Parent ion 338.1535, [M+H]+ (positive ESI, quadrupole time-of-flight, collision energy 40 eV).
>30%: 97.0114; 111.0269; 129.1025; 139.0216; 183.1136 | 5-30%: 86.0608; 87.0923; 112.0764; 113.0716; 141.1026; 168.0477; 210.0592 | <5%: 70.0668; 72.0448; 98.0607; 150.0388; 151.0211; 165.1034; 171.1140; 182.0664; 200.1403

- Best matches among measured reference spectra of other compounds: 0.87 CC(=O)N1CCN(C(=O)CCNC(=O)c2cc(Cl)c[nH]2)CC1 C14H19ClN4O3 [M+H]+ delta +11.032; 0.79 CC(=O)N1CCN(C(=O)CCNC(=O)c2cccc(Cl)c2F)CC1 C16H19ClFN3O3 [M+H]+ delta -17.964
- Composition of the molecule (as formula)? C16H23N3O3S
- Identify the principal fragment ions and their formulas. 183.1136 C9H15N2O2+, 141.1026 C7H13N2O+, 139.0216 C7H7OS+, 129.1025 C6H13N2O+, 112.0764 C6H10NO+, 111.0269 C6H7S+, 97.0114 C5H5S+, 87.0923 C4H11N2+
- Any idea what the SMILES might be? CC(=O)N1CCN(C(=O)CCNC(=O)CCc2ccsc2)CC1
